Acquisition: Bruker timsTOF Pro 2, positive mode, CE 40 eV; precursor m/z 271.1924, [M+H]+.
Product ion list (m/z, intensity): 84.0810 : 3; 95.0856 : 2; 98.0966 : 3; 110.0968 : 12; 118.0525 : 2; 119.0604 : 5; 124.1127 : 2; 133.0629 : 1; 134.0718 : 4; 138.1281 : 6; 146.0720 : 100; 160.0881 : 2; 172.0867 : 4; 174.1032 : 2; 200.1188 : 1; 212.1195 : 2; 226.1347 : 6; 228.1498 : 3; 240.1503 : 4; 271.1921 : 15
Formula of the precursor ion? C16H23N4+. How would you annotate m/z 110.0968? C7H12N+. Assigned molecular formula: C16H22N4. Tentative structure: CN1CCCC2CN(c3nc4ccccc4[nH]3)CCC21. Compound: 6-(1H-1,3-benzodiazol-2-yl)-1-methyl-decahydro-1,6-naphthyridine.
